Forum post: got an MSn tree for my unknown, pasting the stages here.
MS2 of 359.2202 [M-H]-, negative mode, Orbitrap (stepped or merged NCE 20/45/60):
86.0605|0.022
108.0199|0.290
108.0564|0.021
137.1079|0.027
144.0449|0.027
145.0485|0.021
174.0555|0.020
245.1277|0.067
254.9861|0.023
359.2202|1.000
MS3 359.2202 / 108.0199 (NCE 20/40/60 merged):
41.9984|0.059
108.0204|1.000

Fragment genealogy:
C18H27N6O2-, minus C14H25N3O gives C4H2N3O-
{"formula": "C18H28N6O2", "smiles": "Cn1cc(C(=O)Nc2cnn(CCN3CCOCC3)c2)c(C(C)(C)C)n1", "name": "3-tert-butyl-1-methyl-N-{1-[2-(morpholin-4-yl)ethyl]-1H-pyrazol-4-yl}-1H-pyrazole-4-carboxamide"}
